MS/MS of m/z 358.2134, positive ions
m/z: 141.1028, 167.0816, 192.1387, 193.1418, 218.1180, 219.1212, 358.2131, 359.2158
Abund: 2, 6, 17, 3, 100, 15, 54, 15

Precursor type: [M+H]+. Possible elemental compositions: C17H28FN3O4 (-0.7 ppm), C20H27N3O3 (+2.5 ppm), C19H32ClNO3 (-2.7 ppm), C18H24FN7 (-4.5 ppm), C15H28ClN7O (+4.9 ppm); 41 CHNOPSFCl formulas within 10 ppm. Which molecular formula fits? C20H27N3O3. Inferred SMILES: COc1ccc(CC2CCCN2C(=O)NC2CCN(C3CC3)C2=O)cc1. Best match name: N-(1-cyclopropyl-2-oxopyrrolidin-3-yl)-2-[(4-methoxyphenyl)methyl]pyrrolidine-1-carboxamide. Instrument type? Bruker timsTOF Pro 2. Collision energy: 20 eV. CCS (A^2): 182.1.
